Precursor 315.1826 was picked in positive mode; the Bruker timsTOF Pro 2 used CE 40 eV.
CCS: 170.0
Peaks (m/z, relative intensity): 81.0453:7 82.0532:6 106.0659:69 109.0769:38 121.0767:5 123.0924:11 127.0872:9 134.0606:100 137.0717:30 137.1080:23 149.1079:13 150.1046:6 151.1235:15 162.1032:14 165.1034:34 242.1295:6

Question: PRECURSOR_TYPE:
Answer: [M+H]+
Question: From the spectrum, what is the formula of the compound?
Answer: C17H22N4O2
Question: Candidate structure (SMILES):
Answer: CCn1ccnc1C1OCCC1NCc1ccc(C(N)=O)cc1
